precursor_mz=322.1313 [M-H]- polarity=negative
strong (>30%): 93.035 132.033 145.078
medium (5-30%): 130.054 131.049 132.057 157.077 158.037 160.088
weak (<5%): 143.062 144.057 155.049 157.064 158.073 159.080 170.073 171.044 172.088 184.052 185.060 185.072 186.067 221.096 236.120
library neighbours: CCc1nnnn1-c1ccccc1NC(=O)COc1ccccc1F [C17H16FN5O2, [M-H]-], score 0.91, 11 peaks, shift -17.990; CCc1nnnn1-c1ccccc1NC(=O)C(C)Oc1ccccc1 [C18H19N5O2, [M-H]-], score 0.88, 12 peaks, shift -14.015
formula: C17H17N5O2
name: N-[2-(5-ethyl-1H-1,2,3,4-tetrazol-1-yl)phenyl]-2-phenoxyacetamide
smiles: CCc1nnnn1-c1ccccc1NC(=O)COc1ccccc1
instrument: Bruker timsTOF Pro 2
collision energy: 40 eV
ccs: 175.1
